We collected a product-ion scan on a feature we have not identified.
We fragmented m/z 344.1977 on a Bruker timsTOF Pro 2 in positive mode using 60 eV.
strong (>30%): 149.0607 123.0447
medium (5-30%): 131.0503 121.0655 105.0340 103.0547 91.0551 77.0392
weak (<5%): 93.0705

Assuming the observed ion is [M+H]+, M is 344.1977 - 1.0073 = 343.1904 Da.
Considering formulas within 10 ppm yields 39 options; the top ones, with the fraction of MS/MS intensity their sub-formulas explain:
C12H25N9OS +0.4 ppm, 100%
C16H26FN3O4 -0.9 ppm, 100%
C19H25N3O3 +2.4 ppm, 100%
Rather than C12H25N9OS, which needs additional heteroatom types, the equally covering C19H25N3O3 is selected (+2.4 ppm, RDBE 9).
Fragment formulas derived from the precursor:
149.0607 C9H9O2+, loss of C10H17N3O
123.0447 C7H7O2+, loss of C12H19N3O
121.0655 C8H9O+, loss of C11H17N3O2
105.0340 C7H5O+, loss of C12H21N3O2
77.0392 C6H5+, loss of C13H21N3O3; phenyl
Matched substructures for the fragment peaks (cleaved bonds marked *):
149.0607 *Cc1ccc2c(c1)OCCO2
Structure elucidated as CC(C)n1nccc1C1OCCC1NCc1ccc2c(c1)OCCO2; its formula is C19H25N3O3.
